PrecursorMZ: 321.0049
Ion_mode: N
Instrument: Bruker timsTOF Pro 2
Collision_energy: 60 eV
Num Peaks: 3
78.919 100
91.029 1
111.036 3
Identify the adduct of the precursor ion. [M-H]-. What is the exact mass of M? 322.0117. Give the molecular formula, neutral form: C14H12BrFN2O. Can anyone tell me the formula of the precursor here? C14H11BrFN2O-. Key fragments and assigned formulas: 111.036 C5H4FN2-; 78.919 Br-. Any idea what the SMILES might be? c1nccc(NC(=O)Cc2cccc(Br)c2C)c1F. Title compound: 2-(3-bromo-2-methylphenyl)-N-(3-fluoropyridin-4-yl)acetamide.
